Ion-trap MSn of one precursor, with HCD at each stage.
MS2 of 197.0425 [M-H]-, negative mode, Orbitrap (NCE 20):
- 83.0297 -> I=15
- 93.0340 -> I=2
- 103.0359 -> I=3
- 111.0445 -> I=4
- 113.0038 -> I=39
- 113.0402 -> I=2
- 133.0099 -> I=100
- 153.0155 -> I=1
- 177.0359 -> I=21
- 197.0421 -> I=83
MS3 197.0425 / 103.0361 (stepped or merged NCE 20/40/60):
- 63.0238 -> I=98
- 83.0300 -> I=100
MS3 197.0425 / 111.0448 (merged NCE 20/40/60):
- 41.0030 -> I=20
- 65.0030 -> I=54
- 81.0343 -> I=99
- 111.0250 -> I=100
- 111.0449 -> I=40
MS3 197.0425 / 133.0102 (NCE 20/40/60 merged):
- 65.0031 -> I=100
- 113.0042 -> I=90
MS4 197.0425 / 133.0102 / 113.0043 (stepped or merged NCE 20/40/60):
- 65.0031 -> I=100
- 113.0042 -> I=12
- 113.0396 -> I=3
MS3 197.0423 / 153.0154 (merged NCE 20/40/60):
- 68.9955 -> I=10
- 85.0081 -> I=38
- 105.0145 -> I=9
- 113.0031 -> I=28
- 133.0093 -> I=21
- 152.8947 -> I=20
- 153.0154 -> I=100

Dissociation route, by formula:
C7H8F3O3-, minus C2H3FO3 gives C5H5F2-
C7H8F3O3-, minus CHF3O gives C6H7O2-
C7H8F3O3-, minus C2H5FO gives C5H3F2O2-, minus FH gives C5H2FO2-
Formula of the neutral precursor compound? C7H9F3O3
Proposed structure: CC1OCC(C(F)(F)F)C1C(=O)O
